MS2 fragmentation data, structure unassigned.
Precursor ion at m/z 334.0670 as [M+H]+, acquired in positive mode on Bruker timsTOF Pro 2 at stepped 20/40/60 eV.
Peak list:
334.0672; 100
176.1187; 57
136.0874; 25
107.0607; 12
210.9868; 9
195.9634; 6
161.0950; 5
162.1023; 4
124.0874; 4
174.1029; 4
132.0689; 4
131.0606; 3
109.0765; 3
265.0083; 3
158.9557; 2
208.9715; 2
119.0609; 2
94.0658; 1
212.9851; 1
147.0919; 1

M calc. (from [M+H]+): 334.0670 - 1.0073 = 333.0597 Da
Elemental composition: C14H16BrN5, +2.4 ppm, RDBE 9.
Proposed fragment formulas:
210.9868 C8H8BrN2+, loss of C6H9N3
195.9634 C7H5BrN2+, loss of C7H12N3
176.1187 C10H14N3+, loss of C4H3BrN2
136.0874 C7H10N3+, loss of C7H7BrN2
107.0607 C6H7N2+, loss of C8H10BrN3
Q: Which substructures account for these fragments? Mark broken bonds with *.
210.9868 *CCCC(*)c1ncc(Br)cn1
195.9634 *CCC(*)c1ncc(Br)cn1
176.1187 *C1CCCN1c1nc(C)cc(C)n1
136.0874 *CN(*)c1nc(C)cc(C)n1
The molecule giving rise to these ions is Cc1cc(C)nc(N2CCCC2c2ncc(Br)cn2)n1 (C14H16BrN5).
